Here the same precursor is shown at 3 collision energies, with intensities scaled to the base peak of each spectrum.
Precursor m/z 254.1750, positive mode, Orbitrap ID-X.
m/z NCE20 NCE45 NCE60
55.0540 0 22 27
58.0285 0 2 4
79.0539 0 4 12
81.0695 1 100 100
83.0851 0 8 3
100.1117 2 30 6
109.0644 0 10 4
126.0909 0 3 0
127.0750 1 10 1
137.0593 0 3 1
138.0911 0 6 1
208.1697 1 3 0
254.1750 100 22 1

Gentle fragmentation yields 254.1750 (C14H24NO3+) as the main ion, while stronger fragmentation makes 81.0695 (C6H9+) the main ion.
Adduct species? [M+H]+
Assigned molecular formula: C14H23NO3
Molecular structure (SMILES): CC1CC(C)N(C(=O)C2CCC(C(=O)O)CC2)C1
Name: (1r,4r)-4-(2,4-dimethylpyrrolidine-1-carbonyl)cyclohexane-1-carboxylic acid
